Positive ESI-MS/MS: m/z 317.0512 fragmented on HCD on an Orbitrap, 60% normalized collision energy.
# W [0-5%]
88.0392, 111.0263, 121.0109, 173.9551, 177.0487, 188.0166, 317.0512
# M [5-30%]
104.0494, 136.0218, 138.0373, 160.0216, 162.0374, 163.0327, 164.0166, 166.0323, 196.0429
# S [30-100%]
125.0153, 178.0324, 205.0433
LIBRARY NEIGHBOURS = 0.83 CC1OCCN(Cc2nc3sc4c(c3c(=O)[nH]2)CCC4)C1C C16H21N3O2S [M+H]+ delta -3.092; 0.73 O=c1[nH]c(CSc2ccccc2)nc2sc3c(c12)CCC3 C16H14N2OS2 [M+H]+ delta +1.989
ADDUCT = [M+H]+
CANDIDATE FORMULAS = C8H15Cl2FN6S (-0.2 ppm), C16H13ClN2OS (+0.7 ppm), C8H8F4N4O5 (+2.7 ppm), C13H11ClF6 (-4.5 ppm); 38 CHNOPSFCl formulas within 5 ppm
FORMULA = C16H13ClN2OS
DIAGNOSTIC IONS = 125.0153 = chlorobenzyl
SMILES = O=c1[nH]c(Cc2ccc(Cl)cc2)nc2sc3c(c12)CCC3
NAME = 2-(4-chlorobenzyl)-3,5,6,7-tetrahydro-4H-cyclopenta[4,5]thieno[2,3-d]pyrimidin-4-one
